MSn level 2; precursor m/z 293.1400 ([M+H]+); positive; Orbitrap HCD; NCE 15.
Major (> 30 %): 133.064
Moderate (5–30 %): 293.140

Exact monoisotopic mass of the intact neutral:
292.1324
Which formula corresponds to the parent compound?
C17H16N4O
Can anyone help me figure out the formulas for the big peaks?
133.064 C9H9O+
SMILES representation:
Cc1cc(C)cc(C(=O)Nc2ccccc2-c2ncn[nH]2)c1
